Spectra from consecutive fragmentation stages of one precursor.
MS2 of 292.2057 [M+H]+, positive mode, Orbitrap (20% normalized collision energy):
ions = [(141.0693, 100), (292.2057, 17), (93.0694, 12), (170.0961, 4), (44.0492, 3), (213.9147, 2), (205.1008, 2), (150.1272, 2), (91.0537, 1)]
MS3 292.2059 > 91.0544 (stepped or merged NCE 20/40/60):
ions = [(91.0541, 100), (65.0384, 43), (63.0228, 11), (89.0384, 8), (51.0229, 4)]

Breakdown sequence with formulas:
C21H26N+ -(C14H19N)-> C7H7+
Molecular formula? C21H25N. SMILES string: CN(CC=CC#CC(C)(C)C)Cc1cccc2ccccc12. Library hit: terbinafine.
